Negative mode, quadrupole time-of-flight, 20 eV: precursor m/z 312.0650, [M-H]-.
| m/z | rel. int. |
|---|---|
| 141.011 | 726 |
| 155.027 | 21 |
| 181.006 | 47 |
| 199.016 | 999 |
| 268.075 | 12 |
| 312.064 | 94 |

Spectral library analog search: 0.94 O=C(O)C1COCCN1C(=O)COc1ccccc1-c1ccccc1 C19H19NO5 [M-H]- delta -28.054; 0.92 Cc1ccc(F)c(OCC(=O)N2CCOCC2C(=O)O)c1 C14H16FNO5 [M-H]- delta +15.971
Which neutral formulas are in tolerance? C14H16ClNO5 (+1.8 ppm), C8H16F4NO5P (+6.6 ppm), C13H11N7OS (-7.4 ppm), C9H14ClF2N5O3 (-9.7 ppm), C18H16ClNS (+9.8 ppm); 60 CHNOPSFCl formulas within 10 ppm
Elemental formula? C14H16ClNO5
Fragment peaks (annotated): 181.006 C9H6ClO2-, 141.011 C7H6ClO-
Known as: 4-[2-(4-chloro-3-methylphenoxy)acetyl]morpholine-3-carboxylic acid
What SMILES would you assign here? O=C(COc1ccc(Cl)c(C)c1)N1CCOCC1C(=O)O
